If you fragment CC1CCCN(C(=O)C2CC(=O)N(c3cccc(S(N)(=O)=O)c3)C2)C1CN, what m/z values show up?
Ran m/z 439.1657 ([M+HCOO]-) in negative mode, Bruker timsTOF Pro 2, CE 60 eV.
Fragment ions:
209.1292 -> 27 "C11H17N2O2-"
183.0233 -> 100 "C7H7N2O2S-"
181.1345 -> 20 "C10H17N2O-"
153.1036 -> 2 "C8H13N2O-"
119.0609 -> 30 "C7H7N2-"
112.0398 -> 13 "C5H6NO2-"
98.0235 -> 2 "C4H4NO2-"
84.0082 -> 6
79.9805 -> 7 "H2NO2S-"
